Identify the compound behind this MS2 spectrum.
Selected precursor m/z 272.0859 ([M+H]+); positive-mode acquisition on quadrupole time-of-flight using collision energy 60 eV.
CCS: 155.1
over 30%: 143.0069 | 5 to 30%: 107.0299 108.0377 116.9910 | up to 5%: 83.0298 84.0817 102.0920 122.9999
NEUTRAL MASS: 271.0775
PRECURSOR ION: C13H16ClFNO2+
FRAGMENTS: 143.0069 C7H5ClF+, 108.0377 C7H5F+, 107.0299 C7H4F+, 84.0817 C5H10N+
FORMULA: C13H15ClFNO2
RDBE: 6
GROUPS: amide, alcohol, benzene ring, pyrrolidine, aryl fluoride, aryl chloride
SMILES: O=C(Cc1c(F)cccc1Cl)N1CCCC1CO
NAME: 2-(2-chloro-6-fluorophenyl)-1-[(2S)-2-(hydroxymethyl)pyrrolidin-1-yl]ethan-1-one
